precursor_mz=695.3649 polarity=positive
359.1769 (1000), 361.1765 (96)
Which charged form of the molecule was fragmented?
[2M+Na]+
Write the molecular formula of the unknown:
C18H28N2O2S
Instrument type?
Bruker timsTOF Pro 2
Energy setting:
40 eV
Collision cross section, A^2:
270.4
